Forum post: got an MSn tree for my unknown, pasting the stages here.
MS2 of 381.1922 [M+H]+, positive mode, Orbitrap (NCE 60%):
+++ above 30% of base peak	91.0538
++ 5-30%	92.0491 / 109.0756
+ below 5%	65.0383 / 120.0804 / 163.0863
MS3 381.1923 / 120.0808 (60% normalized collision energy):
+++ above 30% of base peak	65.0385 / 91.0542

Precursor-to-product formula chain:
C21H25N4O3+, minus C13H15N3O3 gives C8H10N+
FORMULA: C21H24N4O3
SMILES: O=C(CCNC(=O)C1CC(=O)N(Cc2ccccc2)C1)NCc1cccnc1
